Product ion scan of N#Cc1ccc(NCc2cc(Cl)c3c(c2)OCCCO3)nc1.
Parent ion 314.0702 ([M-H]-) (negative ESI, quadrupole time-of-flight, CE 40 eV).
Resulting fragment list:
91.0304(17) C5H3N2-
116.0257(61) C6H2N3-
118.0413(100) C6H4N3-
126.9952(24) C6H4ClO-
130.0416(9) C7H4N3-
248.0812(10) C15H10N3O-
250.0611(9) C14H8N3O2-
256.0274(16) C13H7ClN3O-
269.0363(91)
282.0432(13) C15H9ClN3O-
296.0607(10) C16H11ClN3O-
314.0692(11) C16H13ClN3O2-
